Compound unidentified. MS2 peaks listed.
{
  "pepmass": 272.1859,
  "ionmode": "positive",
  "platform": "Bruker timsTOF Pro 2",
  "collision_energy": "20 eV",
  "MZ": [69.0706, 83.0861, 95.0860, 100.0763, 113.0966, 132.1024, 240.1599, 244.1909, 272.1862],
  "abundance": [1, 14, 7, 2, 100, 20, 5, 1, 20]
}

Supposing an [M+H]+ ion, M works out to 272.1859 - 1.0073 = 271.1786 Da.
Q: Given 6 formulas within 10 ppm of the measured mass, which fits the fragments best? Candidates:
C14H25NO4 +1.0 ppm, 100%
C15H21N5 -4.0 ppm, 15%
C7H22FN7O3 +6.7 ppm, 17%
C12H22FN5O -8.2 ppm, 83%
Fragment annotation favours C14H25NO4, with a +1.0 ppm error and RDBE of 3.
Given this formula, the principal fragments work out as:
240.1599 C13H22NO3+, loss of methanol (CH4O)
132.1024 C6H14NO2+, loss of C8H12O2
113.0966 C7H13O+, loss of C7H13NO3
95.0860 C7H11+, loss of C7H15NO4
83.0861 C6H11+, loss of C8H15NO4
Fragment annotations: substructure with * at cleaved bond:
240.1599 *CC1COCCN1C(=O)C1OCCC1C(C)C
132.1024 *N1CCOCC1COC
113.0966 *C1OCCC1C(C)C
83.0861 *CCC(*)C(C)C
Match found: C14H25NO4 / COCC1COCCN1C(=O)C1OCCC1C(C)C
